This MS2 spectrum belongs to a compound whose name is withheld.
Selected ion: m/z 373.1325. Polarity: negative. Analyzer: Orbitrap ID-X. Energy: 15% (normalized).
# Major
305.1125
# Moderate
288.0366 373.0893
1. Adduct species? [M+Cl]-
2. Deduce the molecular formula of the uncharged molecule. C20H22N2O3
3. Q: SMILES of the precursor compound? Cc1ccccc1OCC(=O)NCC1CC(=O)N(c2ccccc2)C1
